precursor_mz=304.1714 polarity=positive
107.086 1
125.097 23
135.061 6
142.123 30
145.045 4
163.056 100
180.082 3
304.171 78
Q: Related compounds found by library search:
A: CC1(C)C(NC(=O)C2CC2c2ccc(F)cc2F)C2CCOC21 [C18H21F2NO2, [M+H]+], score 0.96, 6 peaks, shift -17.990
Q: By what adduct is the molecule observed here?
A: [M+H]+
Q: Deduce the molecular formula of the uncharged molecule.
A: C18H22FNO2
Q: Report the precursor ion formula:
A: C18H23FNO2+
Q: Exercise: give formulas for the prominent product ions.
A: 180.082 C10H11FNO+; 163.056 C10H8FO+; 145.045 C10H6F+; 142.123 C8H16NO+; 135.061 C9H8F+; 125.097 C8H13O+
Q: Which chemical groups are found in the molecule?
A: amide, benzene ring, aryl fluoride
Q: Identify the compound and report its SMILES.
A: CC1(C)C(NC(=O)C2CC2c2ccc(F)cc2)C2CCOC21
Q: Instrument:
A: Bruker timsTOF Pro 2
Q: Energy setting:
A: 20 eV
Q: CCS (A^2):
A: 174.6
